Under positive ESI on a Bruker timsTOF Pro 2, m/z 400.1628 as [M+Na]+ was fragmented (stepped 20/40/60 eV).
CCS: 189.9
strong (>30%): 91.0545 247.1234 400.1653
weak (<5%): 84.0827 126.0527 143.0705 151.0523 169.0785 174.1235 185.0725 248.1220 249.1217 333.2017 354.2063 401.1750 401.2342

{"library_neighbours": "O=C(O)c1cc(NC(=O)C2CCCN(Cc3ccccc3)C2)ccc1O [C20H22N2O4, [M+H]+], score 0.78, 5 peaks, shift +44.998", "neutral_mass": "377.1739", "formula": "C22H23N3O3", "groups": "carboxylic acid, secondary amine, benzene ring, pyrazole", "smiles": "O=C(O)C1(CNCc2cn(Cc3ccccc3)nc2-c2ccccc2)COC1"}
